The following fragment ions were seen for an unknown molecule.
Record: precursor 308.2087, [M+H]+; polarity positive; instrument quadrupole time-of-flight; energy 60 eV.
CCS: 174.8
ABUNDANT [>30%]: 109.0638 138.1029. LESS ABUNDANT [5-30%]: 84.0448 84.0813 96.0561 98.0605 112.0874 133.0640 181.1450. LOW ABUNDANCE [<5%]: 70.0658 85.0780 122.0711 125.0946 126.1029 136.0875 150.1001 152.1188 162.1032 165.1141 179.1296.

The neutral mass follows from [M+H]+ as 308.2087 - 1.0073 = 307.2014 Da.
10 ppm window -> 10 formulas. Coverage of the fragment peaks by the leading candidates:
C12H26FN5O3 -1.8 ppm, 28%
C15H25N5O2 +1.9 ppm, 100%
C13H30N3O3P -3.4 ppm, 29%
C10H23F2N9 -9.8 ppm, 92%
C13H24F3N5 +9.9 ppm, 89%
Record: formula C15H25N5O2; mass accuracy +1.9 ppm; RDBE 6; chosen by fragment support.
What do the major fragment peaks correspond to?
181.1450 C9H17N4+, loss of C6H9NO2
138.1029 C7H12N3+, loss of C8H14N2O2
136.0875 C7H10N3+, loss of C8H16N2O2
126.1029 C6H12N3+, loss of C9H14N2O2
112.0874 C5H10N3+, loss of C10H16N2O2
98.0605 C5H8NO+, loss of C10H18N4O
96.0561 C4H6N3+, loss of C11H20N2O2
84.0813 C5H10N+, loss of C10H16N4O2
84.0448 C4H6NO+, loss of C11H20N4O
Fragment-to-structure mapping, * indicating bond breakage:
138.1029 *CC(*)c1nc(CCC)n[nH]1
136.0875 *CC(*)c1nc(CCC)n[nH]1
126.1029 *C(*)c1nc(CCC)n[nH]1
112.0874 *c1nc(CCC)n[nH]1
What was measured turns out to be C1C(c2nc(CCC)n[nH]2)OCCN1CC(=O)N1CCCC1, i.e. C15H25N5O2.
